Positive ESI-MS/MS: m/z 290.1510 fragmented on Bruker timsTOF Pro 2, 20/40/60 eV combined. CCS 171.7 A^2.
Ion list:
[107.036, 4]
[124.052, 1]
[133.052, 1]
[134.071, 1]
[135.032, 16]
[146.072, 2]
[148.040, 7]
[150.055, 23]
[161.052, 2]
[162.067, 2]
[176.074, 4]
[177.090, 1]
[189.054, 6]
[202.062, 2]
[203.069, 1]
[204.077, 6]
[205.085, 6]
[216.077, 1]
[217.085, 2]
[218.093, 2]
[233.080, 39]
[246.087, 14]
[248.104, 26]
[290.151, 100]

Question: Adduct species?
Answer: [M+H]+
Question: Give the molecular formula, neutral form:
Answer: C15H19N3O3
Question: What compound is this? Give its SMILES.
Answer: CCCOc1ccc(-c2nnc3n2CCOC3)cc1OC
Question: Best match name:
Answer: 3-(3-methoxy-4-propoxyphenyl)-5H,6H,8H-[1,2,4]triazolo[3,4-c][1,4]oxazine
